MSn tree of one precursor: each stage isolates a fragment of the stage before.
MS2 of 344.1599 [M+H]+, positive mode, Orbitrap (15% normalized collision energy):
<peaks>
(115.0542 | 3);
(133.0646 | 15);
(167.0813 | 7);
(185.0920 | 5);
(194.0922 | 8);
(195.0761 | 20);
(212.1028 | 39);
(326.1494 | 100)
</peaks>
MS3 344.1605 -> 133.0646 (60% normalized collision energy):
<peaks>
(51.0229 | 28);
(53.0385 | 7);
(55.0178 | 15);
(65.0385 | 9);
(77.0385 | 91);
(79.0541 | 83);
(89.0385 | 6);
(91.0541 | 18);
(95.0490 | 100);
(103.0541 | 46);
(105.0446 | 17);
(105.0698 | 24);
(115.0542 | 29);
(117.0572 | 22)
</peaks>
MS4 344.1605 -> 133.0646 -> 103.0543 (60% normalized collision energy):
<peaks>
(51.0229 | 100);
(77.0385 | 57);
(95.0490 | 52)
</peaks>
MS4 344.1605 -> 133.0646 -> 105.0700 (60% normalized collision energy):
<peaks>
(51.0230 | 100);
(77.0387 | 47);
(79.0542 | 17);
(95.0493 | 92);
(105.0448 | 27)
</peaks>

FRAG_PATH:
C18H22N3O4+ -(C9H13N3O3)-> C9H9O+ -(CH2O)-> C8H7+
C18H22N3O4+ -(C9H13N3O3)-> C9H9O+ -(CO)-> C8H9+
Question: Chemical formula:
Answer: C18H21N3O4
Question: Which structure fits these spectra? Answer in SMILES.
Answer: O=C(CN1C(=O)NC2(CCCC2)C1=O)NC1c2ccccc2CC1O
